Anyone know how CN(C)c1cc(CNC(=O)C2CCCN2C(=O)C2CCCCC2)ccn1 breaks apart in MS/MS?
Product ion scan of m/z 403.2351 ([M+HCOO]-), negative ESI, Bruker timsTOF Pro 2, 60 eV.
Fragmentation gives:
121.0771 : 100
125.0983 : 6
148.0867 : 5
152.1084 : 5
176.0976 : 8
245.1383 : 5
247.1557 : 97
CCS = 208.6
